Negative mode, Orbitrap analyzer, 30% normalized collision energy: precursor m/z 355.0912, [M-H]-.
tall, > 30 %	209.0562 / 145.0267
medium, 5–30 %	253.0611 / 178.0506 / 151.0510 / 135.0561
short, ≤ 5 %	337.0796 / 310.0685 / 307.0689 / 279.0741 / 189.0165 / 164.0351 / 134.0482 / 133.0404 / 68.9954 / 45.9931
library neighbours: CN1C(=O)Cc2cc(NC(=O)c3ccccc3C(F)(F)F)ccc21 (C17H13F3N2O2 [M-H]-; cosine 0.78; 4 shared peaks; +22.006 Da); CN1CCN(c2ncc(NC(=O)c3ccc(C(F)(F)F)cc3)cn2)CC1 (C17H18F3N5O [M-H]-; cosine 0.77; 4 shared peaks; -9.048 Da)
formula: C16H15F3N2O4
fragments: 253.0611 C14H9N2O3-, 209.0562 C9H9N2O4-, 178.0506 C9H8NO3-, 151.0510 C7H7N2O2-, 145.0267 C7H4F3-, 135.0561 C7H7N2O-, 68.9954 CF3-
rdbe: 9
